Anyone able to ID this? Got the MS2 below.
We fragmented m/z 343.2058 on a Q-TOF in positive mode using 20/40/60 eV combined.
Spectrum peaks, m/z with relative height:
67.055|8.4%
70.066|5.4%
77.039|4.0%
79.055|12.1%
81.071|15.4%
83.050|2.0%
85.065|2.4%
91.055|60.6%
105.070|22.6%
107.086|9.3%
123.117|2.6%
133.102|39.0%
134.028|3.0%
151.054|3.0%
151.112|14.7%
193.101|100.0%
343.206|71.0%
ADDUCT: [M+H]+
NEUTRAL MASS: 342.1977
PRECURSOR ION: C17H31N2O3S+
FORMULA: C17H30N2O3S
SMILES: CC(C)NS(=O)(=O)C1CCN(C(=O)C2CC2C2CCCCC2)C1
